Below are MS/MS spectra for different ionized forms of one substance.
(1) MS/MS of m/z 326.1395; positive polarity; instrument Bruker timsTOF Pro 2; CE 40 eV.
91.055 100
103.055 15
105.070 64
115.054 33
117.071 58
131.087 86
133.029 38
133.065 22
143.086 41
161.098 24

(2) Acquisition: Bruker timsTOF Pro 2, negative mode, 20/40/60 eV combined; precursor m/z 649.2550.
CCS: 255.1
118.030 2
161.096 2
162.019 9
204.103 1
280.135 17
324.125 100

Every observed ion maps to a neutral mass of 325.1322 from 326.1395 as [M+H]+, 325.1311 from 649.2550 as [2M-H]-.
{"formula": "C19H19NO4", "fragments": "from the [M+H]+ precursor, 143.086 C11H11+, 131.087 C10H11+, 117.071 C9H9+, 105.070 C8H9+, 91.055 C7H7+", "smiles": "C1CC(C(=O)Nc2cccc(C(=O)O)c2)(c2ccccc2)CCO1"}
